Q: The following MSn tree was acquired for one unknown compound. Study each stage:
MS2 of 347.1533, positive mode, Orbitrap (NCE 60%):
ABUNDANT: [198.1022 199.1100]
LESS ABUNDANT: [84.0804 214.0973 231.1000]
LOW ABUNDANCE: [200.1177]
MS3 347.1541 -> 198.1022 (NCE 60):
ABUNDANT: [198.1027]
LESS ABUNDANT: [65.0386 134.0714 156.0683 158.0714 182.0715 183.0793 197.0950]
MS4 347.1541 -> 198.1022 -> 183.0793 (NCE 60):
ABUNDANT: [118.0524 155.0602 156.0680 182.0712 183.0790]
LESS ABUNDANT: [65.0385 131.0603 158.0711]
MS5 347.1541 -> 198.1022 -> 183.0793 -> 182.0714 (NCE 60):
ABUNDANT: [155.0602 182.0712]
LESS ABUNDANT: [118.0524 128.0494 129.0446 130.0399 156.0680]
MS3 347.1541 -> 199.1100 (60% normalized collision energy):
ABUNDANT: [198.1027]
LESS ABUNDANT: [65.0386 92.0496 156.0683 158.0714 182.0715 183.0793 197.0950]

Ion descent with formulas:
C17H23N4O2S+ -(C5H11NO2S)-> C12H12N3+ -(CH3)-> C11H9N3+ -(H)-> C11H8N3+
C17H23N4O2S+ -(C5H10NO2S)-> C12H13N3+
{"adduct": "[M+H]+", "formula": "C17H22N4O2S", "smiles": "Cc1cc(C)nc(Nc2ccc(S(=O)(=O)N3CCCCC3)cc2)n1"}
